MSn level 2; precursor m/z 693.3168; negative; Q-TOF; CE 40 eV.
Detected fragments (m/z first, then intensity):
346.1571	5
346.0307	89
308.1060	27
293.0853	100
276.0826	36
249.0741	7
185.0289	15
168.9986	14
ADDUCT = [2M-H]-
NEUTRAL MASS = 347.1634
PRECURSOR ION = C42H41N6O4-
FORMULA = C21H21N3O2
RDBE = 13
GROUPS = amide; methoxy; benzene ring; imidazole
SMILES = COc1ccc(C2CC2C(=O)NCc2ncc(-c3ccccc3)[nH]2)cc1
NAME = 2-(4-methoxyphenyl)-N-[(5-phenyl-1H-imidazol-2-yl)methyl]cyclopropane-1-carboxamide
